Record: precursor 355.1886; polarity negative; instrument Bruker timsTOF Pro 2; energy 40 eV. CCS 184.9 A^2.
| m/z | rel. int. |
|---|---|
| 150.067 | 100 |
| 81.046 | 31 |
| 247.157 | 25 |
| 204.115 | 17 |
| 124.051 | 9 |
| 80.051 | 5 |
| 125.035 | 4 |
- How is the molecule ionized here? [M-H]-
- Candidate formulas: C18H24N6O2 (-0.6 ppm), C13H24F4N6O (+3.1 ppm), C23H29FS (-4.3 ppm), C10H25FN8O5 (+7.5 ppm); 44 CHNOPSFCl formulas within 10 ppm
- Which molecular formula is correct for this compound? C18H24N6O2
- SMILES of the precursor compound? Cc1cn[nH]c1C(=O)N1CCN(C(=O)c2[nH]ncc2C)C2CCCCC21
